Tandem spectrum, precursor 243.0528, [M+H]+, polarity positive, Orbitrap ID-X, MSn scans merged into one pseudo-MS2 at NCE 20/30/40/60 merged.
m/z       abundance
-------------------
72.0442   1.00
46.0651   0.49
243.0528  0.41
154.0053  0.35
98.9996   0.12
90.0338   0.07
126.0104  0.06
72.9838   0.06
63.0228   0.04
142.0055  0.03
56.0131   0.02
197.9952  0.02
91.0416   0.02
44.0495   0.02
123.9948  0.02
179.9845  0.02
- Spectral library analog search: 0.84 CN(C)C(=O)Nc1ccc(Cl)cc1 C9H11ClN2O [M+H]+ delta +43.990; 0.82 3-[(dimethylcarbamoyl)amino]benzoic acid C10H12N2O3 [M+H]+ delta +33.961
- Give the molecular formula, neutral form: C10H11ClN2O3
- Assign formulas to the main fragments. 154.0053 C7H5ClNO+, 126.0104 C6H5ClN+, 90.0338 C6H4N+, 72.0442 C3H6NO+, 46.0651 C2H8N+
- Which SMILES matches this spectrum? N(C(=O)N(C)C)c1ccc(C(=O)O)c(Cl)c1
